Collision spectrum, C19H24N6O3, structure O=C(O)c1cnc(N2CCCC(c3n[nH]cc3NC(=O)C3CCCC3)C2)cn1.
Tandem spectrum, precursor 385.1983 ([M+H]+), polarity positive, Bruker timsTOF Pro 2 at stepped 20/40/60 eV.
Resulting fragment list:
strong (>30%): 367.1890 [C19H23N6O2+] 385.1988 [C19H25N6O3+]
medium (5-30%): 312.1824 216.1255 [C11H14N5+] 271.1313 [C13H15N6O+] 245.1514 [C12H17N6+] 69.0705 [C5H9+]
weak (<5%): 339.1934 [C18H23N6O+] 148.0876 [C8H10N3+] 189.1140 [C10H13N4+] 150.1032 [C8H12N3+] 174.0773 243.1351 [C12H15N6+] 199.0983 [C11H11N4+] 147.0693 162.1028 [C9H12N3+] 172.0813 270.1346 133.0766 [C8H9N2+] 175.0886 [C10H11N2O+]
